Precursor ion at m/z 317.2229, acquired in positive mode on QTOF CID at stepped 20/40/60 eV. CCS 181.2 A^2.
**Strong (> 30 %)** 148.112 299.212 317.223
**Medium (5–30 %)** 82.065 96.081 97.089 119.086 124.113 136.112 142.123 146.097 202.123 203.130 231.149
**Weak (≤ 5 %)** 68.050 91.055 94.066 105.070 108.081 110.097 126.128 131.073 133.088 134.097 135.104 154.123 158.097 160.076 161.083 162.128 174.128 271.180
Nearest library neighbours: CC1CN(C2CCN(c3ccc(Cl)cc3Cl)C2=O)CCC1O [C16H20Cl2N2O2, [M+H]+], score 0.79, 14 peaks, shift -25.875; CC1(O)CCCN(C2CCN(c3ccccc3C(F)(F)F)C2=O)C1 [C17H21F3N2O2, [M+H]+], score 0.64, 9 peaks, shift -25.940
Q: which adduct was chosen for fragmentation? [M+H]+
What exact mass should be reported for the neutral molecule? 316.2151
Possible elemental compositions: C19H28N2O2 (+1.7 ppm), C17H33O3P (-3.5 ppm), C12H25FN8O (+6.6 ppm), C16H32N2O2S (-8.9 ppm); 12 CHNOPSFCl formulas within 10 ppm
Chemical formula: C19H28N2O2
Fragment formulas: 299.212 C19H27N2O+; 231.149 C14H19N2O+; 148.112 C10H14N+
SMILES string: Cc1cc(C)c(N2CCC(N3CCC(O)C(C)C3)C2=O)c(C)c1
Library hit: 3-(4-hydroxy-3-methylpiperidin-1-yl)-1-(2,4,6-trimethylphenyl)pyrrolidin-2-one
